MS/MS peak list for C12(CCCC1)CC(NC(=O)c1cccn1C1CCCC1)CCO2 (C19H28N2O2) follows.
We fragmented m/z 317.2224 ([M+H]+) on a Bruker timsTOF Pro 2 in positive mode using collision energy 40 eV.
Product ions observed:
>30%: 162.092 / 94.029. 5-30%: 121.102 / 111.056 / 95.086 / 93.071. <5%: 79.055.
